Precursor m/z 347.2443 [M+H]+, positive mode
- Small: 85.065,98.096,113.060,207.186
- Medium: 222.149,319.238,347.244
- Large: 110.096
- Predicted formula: C19H30N4O2
- Major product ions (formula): 222.149 C13H20NO2+; 110.096 C7H12N+
- Can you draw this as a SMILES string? CC(C)(C)c1cn(C2CC3CCC(C2)N3C(=O)C2CCOCC2)nn1
- Instrument: Orbitrap ID-X
- Energy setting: NCE 30%
